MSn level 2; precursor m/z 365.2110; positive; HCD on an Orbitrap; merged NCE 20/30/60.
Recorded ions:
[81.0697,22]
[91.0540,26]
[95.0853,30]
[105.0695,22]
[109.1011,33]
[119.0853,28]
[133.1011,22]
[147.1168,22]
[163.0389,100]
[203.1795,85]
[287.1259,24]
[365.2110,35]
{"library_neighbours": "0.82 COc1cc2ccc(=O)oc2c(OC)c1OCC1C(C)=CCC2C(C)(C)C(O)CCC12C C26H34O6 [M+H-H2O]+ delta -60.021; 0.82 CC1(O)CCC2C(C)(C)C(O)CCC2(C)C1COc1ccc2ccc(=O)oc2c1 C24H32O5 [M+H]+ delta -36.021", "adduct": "[M+H-H2O]+", "formula": "C24H30O4", "rdbe": "10", "np_class": "Shikimates and Phenylpropanoids > Coumarins", "smiles": "C=C1CCC2C(C)(C)C(O)CCC2(C)C1COc1ccc2ccc(=O)oc2c1", "name": "Gummosin", "reported_from": "Ferula assa-foetida, Ferula kokanica, among others"}
